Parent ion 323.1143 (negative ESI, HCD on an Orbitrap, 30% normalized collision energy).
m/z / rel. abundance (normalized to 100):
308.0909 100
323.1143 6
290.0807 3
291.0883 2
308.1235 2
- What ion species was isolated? [M-H]-
- State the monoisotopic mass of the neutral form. 324.1222
- Top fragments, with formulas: 308.0909 C16H12N4O3-, 290.0807 C16H10N4O2-
- Which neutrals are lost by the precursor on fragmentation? CH3 (a methyl radical) to 308.0909
- Which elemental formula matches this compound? C17H16N4O3
- What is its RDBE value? 12
- Please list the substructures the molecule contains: amide; phenol; methoxy; benzene ring; pyridine; imidazole
- Candidate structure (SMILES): c1(CNC(=O)c2cc(OC)ccc2O)ccc(-n2ccnc2)nc1
